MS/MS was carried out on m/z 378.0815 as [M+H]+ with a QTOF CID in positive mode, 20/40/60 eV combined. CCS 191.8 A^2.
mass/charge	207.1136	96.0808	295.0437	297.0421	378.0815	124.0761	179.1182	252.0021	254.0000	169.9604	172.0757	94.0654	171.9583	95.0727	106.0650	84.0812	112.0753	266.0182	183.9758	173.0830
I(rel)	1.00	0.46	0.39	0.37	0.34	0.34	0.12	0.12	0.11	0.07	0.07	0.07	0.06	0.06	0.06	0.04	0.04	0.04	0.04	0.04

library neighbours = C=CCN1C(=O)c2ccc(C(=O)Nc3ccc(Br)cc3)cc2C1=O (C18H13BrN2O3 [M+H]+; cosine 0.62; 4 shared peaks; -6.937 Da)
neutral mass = 377.0739
formula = C17H20BrN3O2
precursor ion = C17H21BrN3O2+
fragments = 295.0437 C13H16BrN2O+; 252.0021 C11H11BrNO+; 207.1136 C11H15N2O2+; 179.1182 C10H15N2O+; 172.0757 C11H10NO+; 169.9604 C6H5BrN+; 124.0761 C7H10NO+; 96.0808 C6H10N+
diagnostic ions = 84.0812 = tetrahydropyridinium (piperidine type)
smiles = C#CCNC(=O)CN1CCC(C(=O)Nc2ccc(Br)cc2)CC1
name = N-(4-bromophenyl)-1-{[(prop-2-yn-1-yl)carbamoyl]methyl}piperidine-4-carboxamide
